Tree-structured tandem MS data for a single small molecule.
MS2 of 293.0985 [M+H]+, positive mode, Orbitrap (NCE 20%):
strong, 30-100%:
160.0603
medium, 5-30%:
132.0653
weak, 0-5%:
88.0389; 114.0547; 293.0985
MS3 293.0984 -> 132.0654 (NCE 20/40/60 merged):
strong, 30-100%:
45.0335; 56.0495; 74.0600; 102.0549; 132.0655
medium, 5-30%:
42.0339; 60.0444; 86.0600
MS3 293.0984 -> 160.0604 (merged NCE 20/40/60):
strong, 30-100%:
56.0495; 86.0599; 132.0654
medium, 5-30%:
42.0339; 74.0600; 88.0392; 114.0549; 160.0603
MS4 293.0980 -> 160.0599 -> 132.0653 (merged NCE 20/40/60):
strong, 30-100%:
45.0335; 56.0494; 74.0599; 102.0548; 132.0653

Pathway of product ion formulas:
C10H17N2O8+ -(C5H7NO5)-> C5H10NO3+
C10H17N2O8+ -(C4H7NO4)-> C6H10NO4+ -(CO)-> C5H10NO3+
What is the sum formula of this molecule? C10H16N2O8
Ontology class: Tetracarboxylic acids and derivatives
Biosynthetic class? Amino acids and Peptides > Small peptides > Aminoacids
Molecule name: EDTA
Structural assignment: C(C(=O)O)N(CCN(CC(=O)O)CC(=O)O)CC(=O)O
Which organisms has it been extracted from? Perilla frutescens, Microcystis aeruginosa
